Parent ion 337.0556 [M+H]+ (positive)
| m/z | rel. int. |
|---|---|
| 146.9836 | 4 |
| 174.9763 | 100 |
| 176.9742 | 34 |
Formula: C16H11ClF2N2O2
Rdbe: 11
Groups: amide, benzene ring, aryl fluoride, aryl chloride
Smiles: NC(=O)C1Cc2ccccc2N1C(=O)c1ccc(F)c(Cl)c1F
Instrument: Bruker timsTOF Pro 2
Collision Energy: 40 eV
Ccs: 167.3
